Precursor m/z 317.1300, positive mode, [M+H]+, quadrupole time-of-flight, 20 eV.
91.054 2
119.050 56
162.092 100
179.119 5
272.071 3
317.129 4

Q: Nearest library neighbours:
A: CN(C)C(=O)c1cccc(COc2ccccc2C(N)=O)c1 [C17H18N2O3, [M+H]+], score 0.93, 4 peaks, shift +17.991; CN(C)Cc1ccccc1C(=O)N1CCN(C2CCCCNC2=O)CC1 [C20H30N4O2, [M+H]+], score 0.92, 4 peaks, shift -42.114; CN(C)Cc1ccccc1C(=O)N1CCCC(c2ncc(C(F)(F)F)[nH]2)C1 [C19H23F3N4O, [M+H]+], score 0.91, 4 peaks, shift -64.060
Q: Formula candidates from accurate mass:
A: C10H23ClFN4O2P (-1.2 ppm), C17H17FN2O3 (+1.3 ppm), C12H26ClFN2S2 (+5.5 ppm), C13H23ClF2O4 (-8.1 ppm), C14H21FN2O3S (-9.4 ppm); 52 CHNOPSFCl formulas within 10 ppm
Q: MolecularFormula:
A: C17H17FN2O3
Q: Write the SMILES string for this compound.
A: CN(C)C(=O)c1cccc(COc2cccc(F)c2C(N)=O)c1
